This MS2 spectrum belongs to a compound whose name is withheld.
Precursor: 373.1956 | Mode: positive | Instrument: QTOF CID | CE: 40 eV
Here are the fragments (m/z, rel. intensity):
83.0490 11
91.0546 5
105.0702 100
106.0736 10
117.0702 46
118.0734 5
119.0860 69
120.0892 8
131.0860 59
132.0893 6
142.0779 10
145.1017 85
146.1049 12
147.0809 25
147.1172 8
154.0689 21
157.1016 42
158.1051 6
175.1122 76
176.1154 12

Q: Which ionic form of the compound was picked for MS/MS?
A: [M+H]+
Q: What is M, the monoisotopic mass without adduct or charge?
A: 372.1871
Q: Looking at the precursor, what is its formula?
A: C21H29N2O2S+
Q: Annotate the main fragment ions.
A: 175.1122 C12H15O+, 157.1016 C12H13+, 147.0809 C10H11O+, 145.1017 C11H13+, 131.0860 C10H11+, 119.0860 C9H11+, 117.0702 C9H9+, 105.0702 C8H9+
Q: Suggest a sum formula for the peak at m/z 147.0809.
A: C10H11O+
Q: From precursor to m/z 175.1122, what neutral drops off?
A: C9H14N2OS
Q: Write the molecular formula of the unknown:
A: C21H28N2O2S
Q: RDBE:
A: 9
Q: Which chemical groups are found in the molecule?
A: amide, benzene ring, thiazole
Q: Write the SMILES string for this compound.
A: Cc1ccc(C2(C(=O)NCc3nc(C(C)(C)C)cs3)CCOCC2)cc1
